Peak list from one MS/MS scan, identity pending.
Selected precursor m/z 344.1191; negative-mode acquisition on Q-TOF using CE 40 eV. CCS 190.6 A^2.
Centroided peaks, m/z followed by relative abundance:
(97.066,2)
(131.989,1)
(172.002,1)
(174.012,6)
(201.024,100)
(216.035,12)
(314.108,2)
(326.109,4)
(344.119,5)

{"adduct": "[M-H]-", "neutral_mass": "345.1259", "precursor_ion": "C16H18N5O2S-", "fragments": "326.109 C16H16N5OS-; 216.035 C9H6N5S-; 201.024 C9H5N4S-", "neutral_losses": "H2O (water) to 326.109", "formula": "C16H19N5O2S", "rdbe": "10", "smiles": "OCCC1(CNc2ccc3nnc(-c4ccsc4)n3n2)CCOC1"}
